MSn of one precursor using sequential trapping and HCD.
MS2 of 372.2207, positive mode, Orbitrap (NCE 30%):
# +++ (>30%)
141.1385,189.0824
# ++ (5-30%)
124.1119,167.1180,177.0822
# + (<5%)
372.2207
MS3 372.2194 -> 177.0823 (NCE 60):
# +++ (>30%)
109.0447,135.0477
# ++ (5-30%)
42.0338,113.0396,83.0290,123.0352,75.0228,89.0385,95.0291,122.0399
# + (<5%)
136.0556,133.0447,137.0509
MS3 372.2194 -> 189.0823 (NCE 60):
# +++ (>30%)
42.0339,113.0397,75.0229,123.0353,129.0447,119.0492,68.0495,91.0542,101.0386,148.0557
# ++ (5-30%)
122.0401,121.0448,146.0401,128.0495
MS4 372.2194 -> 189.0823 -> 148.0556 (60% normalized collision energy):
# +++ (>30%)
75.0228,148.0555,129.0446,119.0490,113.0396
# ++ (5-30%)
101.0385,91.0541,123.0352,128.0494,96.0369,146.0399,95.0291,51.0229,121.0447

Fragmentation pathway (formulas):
C20H27FN5O+ -(C10H17N3O)-> C10H10FN2+
C20H27FN5O+ -(C9H17N3O)-> C11H10FN2+ -(C2H3N)-> C9H7FN+
Question: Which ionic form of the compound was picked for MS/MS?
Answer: [M+H]+
Question: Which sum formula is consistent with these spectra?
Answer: C20H26FN5O
Question: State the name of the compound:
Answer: 3-{[1-(4-fluorophenyl)-3-methyl-1H-pyrazol-4-yl]methyl}-1-(octahydroindolizin-1-yl)urea
Question: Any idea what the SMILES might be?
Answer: Cc1nn(-c2ccc(F)cc2)cc1CNC(=O)NC1CCN2CCCCC12
